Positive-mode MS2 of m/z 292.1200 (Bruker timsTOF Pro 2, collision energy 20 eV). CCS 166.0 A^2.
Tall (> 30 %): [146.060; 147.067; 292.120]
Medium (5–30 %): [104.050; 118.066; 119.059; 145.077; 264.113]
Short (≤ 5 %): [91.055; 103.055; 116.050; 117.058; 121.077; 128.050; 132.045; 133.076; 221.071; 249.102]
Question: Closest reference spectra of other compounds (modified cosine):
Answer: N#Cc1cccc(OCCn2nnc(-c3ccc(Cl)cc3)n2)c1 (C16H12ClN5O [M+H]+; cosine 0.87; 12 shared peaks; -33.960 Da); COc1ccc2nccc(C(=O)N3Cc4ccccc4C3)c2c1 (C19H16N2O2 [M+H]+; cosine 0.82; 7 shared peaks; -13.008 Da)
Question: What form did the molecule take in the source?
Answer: [M+H]+
Question: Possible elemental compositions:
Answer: C16H13N5O (+2.5 ppm), C10H15F2N5O3 (-5.4 ppm), C12H19ClFN3O2 (-7.8 ppm); 28 CHNOPSFCl formulas within 10 ppm
Question: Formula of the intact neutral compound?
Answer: C16H13N5O
Question: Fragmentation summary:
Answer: 147.067 C7H7N4+; 146.060 C9H8NO+; 132.045 C8H6NO+; 118.066 C8H8N+; 104.050 C7H6N+; 91.055 C7H7+
Question: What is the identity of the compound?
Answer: 3-[2-(5-phenyl-2H-1,2,3,4-tetrazol-2-yl)ethoxy]benzonitrile
Question: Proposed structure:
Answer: N#Cc1cccc(OCCn2nnc(-c3ccccc3)n2)c1
